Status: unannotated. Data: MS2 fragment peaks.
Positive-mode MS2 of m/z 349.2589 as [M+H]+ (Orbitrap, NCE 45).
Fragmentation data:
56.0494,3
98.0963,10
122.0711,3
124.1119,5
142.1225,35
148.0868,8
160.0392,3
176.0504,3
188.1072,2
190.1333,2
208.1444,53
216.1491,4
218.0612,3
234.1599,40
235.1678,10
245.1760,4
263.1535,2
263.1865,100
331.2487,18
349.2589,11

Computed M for [M+H]+: 349.2589 - 1.0073 = 348.2516
My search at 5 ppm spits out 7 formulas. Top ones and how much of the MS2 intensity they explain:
C14H33ClN8 -0.1 ppm, 72%
C19H40OS2 -1.2 ppm, 38%
C12H29FN10O +1.8 ppm, 74%
C19H32N4O2 -2.6 ppm, 96%
C12H32N10S -4.6 ppm, 7%
Scoring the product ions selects C19H32N4O2 (mass error -2.6 ppm, RDBE 6).
So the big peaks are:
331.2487 C19H31N4O+, loss of water (H2O)
263.1865 C14H23N4O+, loss of C5H10O
234.1599 C13H20N3O+, loss of C6H13NO
208.1444 C11H18N3O+, loss of C8H15NO
142.1225 C8H16NO+, loss of C11H17N3O
Product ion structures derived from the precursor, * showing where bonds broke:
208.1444 *c1nc(C)cc(N2CCC(C)(O)CC2)n1
142.1225 *C(C)N1CCC(C)(O)CC1
Taken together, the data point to Cc1cc(N2CCC(C)(O)CC2)nc(C(C)N2CCC(C)(O)CC2)n1 (C19H32N4O2).
